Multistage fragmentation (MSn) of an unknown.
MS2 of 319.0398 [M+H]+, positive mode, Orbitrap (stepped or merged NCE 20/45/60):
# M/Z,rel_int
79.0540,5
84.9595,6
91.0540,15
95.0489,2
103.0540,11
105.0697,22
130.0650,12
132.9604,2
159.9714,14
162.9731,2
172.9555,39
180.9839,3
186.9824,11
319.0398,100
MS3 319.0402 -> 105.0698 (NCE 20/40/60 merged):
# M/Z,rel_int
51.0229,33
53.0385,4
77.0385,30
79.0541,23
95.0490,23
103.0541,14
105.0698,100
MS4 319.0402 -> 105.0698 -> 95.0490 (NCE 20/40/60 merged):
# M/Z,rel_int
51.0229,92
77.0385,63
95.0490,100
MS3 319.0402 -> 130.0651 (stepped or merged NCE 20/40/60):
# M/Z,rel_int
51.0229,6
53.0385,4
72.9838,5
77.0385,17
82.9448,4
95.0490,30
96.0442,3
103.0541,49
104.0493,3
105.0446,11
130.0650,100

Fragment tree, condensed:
C16H13Cl2N2O+ -(C8H4Cl2N2O)-> C8H9+
{"formula": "C16H12Cl2N2O", "name": "2-(2,4-dichlorophenyl)-5-(2-phenylethyl)-1,3,4-oxadiazole", "smiles": "Clc1ccc(-c2nnc(CCc3ccccc3)o2)c(Cl)c1"}
